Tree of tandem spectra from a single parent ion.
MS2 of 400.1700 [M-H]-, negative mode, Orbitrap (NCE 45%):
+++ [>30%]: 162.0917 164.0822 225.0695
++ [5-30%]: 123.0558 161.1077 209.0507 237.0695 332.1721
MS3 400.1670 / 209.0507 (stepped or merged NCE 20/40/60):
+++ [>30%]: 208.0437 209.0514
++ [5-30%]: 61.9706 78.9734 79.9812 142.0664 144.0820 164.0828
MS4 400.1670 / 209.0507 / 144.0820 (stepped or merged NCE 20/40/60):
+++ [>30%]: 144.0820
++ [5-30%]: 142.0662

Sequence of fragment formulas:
C21H26N3O3S-, minus C11H15N2O gives C10H11NO2S-, minus HO2S gives C10H10N-
formula	C21H27N3O3S
smiles	CN(C)C(=O)c1cccc(CCNC2CCCc3ccc(S(N)(=O)=O)cc32)c1
